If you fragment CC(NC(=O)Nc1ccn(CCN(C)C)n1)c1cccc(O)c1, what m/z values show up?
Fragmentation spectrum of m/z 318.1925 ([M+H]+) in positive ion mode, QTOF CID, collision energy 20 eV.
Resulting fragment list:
peaks <- data.frame(mz = c(72.0817, 121.0653, 181.1088, 198.1358, 318.1931),
  h = c(28, 18, 4, 100, 62),
  label = c("C4H10N+", "C8H9O+", "C8H13N4O+", "C8H16N5O+", "C16H24N5O2+"))
